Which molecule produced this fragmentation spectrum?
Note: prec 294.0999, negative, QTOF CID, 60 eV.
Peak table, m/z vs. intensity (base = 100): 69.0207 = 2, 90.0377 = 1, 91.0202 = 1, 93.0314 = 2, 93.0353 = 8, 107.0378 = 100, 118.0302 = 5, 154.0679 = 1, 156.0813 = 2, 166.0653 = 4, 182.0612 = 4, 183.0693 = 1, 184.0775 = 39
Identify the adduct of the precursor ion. [M-H]-
Candidate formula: C15H13N5O2
Q: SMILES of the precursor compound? O=C(Cn1cnnn1)Nc1ccccc1Oc1ccccc1
Identified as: N-(2-phenoxyphenyl)-2-(1H-1,2,3,4-tetrazol-1-yl)acetamide
